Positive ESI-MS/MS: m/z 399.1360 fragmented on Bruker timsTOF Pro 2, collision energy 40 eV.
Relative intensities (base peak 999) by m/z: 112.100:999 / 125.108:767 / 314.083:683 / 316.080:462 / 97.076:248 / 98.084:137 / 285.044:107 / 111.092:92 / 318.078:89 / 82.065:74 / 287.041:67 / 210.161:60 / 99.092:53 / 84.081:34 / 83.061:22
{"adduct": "[M+H]+", "neutral_mass": "398.1276", "candidate_formulas": "C9H26Cl2FN8O2P (+2.5 ppm), C18H24Cl2N4O2 (+2.7 ppm), C11H21Cl2FN10O (+6.6 ppm), C16H23Cl2F3N4 (+8.9 ppm), C24H21ClF2O (+9.6 ppm); 171 CHNOPSFCl formulas within 10 ppm", "formula": "C18H24Cl2N4O2", "fragments": "314.083 C14H18Cl2N3O+, 210.161 C11H20N3O+, 125.108 C7H13N2+, 112.100 C6H12N2+, 111.092 C6H11N2+, 98.084 C5H10N2+, 97.076 C5H9N2+, 82.065 C5H8N+", "rdbe": "8", "smiles": "CC(C(=O)NC1CC1)N1CCN(CC(=O)Nc2ccc(Cl)cc2Cl)CC1", "name": "N-cyclopropyl-2-(4-{[(2,4-dichlorophenyl)carbamoyl]methyl}piperazin-1-yl)propanamide"}
